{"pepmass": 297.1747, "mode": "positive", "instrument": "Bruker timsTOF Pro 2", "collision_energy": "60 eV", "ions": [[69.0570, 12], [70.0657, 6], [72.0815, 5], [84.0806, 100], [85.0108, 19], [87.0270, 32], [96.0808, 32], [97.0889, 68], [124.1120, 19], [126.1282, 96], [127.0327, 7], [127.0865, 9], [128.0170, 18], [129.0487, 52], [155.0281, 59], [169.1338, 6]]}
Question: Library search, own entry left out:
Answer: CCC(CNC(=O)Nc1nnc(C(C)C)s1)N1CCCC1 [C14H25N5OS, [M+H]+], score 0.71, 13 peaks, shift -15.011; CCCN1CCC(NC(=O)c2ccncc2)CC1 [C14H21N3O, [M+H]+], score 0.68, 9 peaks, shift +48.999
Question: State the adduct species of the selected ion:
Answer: [M+H]+
Question: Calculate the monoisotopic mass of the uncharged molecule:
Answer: 296.1671
Question: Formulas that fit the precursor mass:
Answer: C14H24N4OS (+1.2 ppm), C9H19F3N8 (-3.6 ppm), C13H28O5S (+5.7 ppm); 17 CHNOPSFCl formulas within 10 ppm
Question: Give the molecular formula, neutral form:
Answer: C14H24N4OS
Question: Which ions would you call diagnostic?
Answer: 70.0657 = pyrrolinium (proline/pyrrolidine immonium)
Question: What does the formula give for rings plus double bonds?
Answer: 5
Question: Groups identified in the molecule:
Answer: tertiary amine; urea; pyrrolidine; thiazole
Question: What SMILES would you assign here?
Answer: CCC(CN1CCCC1)NC(=O)Nc1nc(C)c(C)s1
